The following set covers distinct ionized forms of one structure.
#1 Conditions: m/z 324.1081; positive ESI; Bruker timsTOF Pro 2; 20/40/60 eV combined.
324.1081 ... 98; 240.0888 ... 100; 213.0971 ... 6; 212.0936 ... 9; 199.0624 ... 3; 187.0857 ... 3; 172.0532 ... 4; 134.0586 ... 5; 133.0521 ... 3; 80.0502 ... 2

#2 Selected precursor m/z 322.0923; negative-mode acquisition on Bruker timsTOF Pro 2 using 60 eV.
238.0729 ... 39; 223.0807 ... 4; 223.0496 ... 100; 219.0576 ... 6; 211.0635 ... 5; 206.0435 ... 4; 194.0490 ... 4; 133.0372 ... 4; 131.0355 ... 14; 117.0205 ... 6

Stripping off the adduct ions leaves 323.1008 from 324.1081 as [M+H]+, 323.0996 from 322.0923 as [M-H]-.
FORMULA: C14H12F3N5O
FRAGMENTS: from the [M+H]+ precursor, 240.0888 C12H10N5O+, 212.0936 C11H10N5+
NAME: 9-methyl-N-[3-(2,2,2-trifluoroethoxy)phenyl]-9H-purin-6-amine
SMILES: Cn1cnc2c(Nc3cccc(OCC(F)(F)F)c3)ncnc21
